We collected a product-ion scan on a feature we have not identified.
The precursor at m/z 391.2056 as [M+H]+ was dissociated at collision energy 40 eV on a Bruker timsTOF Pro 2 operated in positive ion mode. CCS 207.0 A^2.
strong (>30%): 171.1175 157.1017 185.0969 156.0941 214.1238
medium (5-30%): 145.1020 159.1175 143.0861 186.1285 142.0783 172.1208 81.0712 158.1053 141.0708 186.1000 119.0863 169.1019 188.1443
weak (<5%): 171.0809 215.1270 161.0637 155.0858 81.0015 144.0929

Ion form [M+H]+; neutral M computed as 391.2056 - 1.0073 = 390.1983.
80 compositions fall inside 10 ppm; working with C21H30N2O3S (+1.6 ppm; RDBE 8).
Explained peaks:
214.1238 C14H16NO+, loss of C7H15NO2S
185.0969 C13H13O+, loss of C8H18N2O2S
171.1175 C13H15+, loss of C8H16N2O3S
157.1017 C12H13+, loss of C9H18N2O3S
156.0941 C12H12+, loss of C9H19N2O3S
Pretty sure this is 4-(3,5-dimethylphenyl)-N-(4-methanesulfonylcyclohexyl)-1,2,3,6-tetrahydropyridine-1-carboxamide, C21H30N2O3S, SMILES Cc1cc(C)cc(C2=CCN(C(=O)NC3CCC(S(C)(=O)=O)CC3)CC2)c1.
